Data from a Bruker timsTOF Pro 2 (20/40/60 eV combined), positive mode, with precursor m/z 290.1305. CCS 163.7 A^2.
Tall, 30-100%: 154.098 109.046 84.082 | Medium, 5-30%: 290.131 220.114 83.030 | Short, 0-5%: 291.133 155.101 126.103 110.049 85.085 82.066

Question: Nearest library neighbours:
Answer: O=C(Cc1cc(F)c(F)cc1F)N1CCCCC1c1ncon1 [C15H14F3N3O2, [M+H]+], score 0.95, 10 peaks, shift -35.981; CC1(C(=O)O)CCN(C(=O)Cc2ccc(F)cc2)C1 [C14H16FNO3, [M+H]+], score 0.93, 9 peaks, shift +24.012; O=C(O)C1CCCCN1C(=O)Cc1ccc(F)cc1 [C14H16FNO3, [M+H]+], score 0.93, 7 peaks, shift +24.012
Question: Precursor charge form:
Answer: [M+H]+
Question: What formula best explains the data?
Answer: C15H16FN3O2
Question: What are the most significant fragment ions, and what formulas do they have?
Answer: 220.114 C13H15FNO+; 109.046 C7H6F+; 84.082 C5H10N+
Question: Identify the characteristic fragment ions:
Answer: 109.046 = fluorobenzyl; 84.082 = tetrahydropyridinium (piperidine type)
Question: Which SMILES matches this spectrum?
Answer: c1ccc(F)cc1CC(=O)N1CCCCC1c1ncon1
